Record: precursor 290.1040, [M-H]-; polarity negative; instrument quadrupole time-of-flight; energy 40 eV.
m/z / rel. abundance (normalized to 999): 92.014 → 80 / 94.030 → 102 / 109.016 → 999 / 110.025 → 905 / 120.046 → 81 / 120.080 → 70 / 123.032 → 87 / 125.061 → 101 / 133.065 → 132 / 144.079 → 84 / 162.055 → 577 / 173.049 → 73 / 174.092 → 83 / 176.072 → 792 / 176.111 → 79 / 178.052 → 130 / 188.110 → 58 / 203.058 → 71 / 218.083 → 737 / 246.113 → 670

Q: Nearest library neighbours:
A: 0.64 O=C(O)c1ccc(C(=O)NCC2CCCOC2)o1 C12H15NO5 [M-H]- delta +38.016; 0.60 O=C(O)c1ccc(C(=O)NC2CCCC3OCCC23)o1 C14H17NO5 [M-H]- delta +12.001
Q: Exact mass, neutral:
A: 291.1107
Q: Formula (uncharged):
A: C15H17NO5
Q: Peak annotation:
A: 246.113 C14H16NO3-; 218.083 C12H12NO3-; 176.072 C10H10NO2-; 162.055 C9H8NO2-; 110.025 C5H4NO2-
Q: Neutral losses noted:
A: CO2 (carbon dioxide) to 246.113
Q: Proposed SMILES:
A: O=C(O)c1ccc(C(=O)NC2C3CCOC3C23CCC3)o1
